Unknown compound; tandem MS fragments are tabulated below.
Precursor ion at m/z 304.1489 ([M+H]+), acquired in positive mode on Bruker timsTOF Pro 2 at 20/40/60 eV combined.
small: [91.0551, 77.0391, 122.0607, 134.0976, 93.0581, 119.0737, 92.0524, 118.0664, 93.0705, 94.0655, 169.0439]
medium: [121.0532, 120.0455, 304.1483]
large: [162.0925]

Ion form [M+H]+; neutral M computed as 304.1489 - 1.0073 = 303.1416.
Elemental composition C16H21N3OS (+3.6 ppm, RDBE 8), picked from 29 formulas within 10 ppm.
MS2 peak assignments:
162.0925 C10H12NO+, loss of C6H10N2S
121.0532 C7H7NO+, loss of C9H15N2S
120.0455 C7H6NO+, loss of C9H16N2S
91.0551 C7H7+, loss of C9H15N3OS
77.0391 C6H5+, loss of C10H17N3OS
Fragment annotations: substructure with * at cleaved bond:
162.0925 *C(=O)c1cc(C)n(C2CC2)c1C
121.0532 *C(=O)c1cc(C)n(*)c1C
120.0455 *C(=O)c1cc(C)n(*)c1C
Spectrum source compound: CCc1nc(NC(=O)c2cc(C)n(C3CC3)c2C)sc1C, C16H21N3OS.
